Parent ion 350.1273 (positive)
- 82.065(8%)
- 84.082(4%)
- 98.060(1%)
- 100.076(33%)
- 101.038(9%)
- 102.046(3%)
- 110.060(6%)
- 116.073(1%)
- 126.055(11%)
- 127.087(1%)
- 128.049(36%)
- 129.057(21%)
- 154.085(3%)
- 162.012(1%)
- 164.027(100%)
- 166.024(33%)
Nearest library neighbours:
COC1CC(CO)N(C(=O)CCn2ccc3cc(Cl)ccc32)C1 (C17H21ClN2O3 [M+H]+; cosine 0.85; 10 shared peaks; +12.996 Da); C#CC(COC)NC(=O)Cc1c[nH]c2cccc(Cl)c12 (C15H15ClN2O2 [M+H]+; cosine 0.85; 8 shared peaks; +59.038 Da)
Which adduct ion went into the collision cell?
[M+H]+
Give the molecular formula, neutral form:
C17H20ClN3O3
Number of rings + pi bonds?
9
Candidate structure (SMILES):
NC(=O)C1(O)CCCN(C(=O)CCn2ccc3cc(Cl)ccc32)C1
Name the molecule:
1-[3-(5-chloro-1H-indol-1-yl)propanoyl]-3-hydroxypiperidine-3-carboxamide
Instrument:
Bruker timsTOF Pro 2
Which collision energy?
60 eV
Collision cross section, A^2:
174.7
